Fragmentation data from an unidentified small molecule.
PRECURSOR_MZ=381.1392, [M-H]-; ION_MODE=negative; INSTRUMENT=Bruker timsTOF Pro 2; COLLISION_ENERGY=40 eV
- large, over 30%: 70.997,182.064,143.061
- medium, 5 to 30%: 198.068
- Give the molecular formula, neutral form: C20H22N4O2S
- 2D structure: Cc1nc(C2CCCOC2)sc1C(=O)NCc1ccc(-c2ccn[nH]2)cc1
- Identify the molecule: 4-methyl-2-(oxan-3-yl)-N-{[4-(1H-pyrazol-5-yl)phenyl]methyl}-1,3-thiazole-5-carboxamide
